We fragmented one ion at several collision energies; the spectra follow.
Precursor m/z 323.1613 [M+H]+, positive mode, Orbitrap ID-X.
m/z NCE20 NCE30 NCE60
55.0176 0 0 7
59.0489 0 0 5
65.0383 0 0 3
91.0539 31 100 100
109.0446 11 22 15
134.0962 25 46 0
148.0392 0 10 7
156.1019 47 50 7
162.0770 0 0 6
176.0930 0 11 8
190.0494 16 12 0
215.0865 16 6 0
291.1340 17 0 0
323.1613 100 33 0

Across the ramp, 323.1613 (C17H19N6O+) is the base peak at the low end and 91.0539 (C7H7+) at the high end.
Fragments	291.1340 C16H15N6+; 176.0930 C8H10N5+; 134.0962 C9H12N+; 91.0539 C7H7+
Formula	C17H18N6O
Smiles	n1cc2c(N3CCN(Cc4ccccc4)C(=O)C3)ncnc2n1C
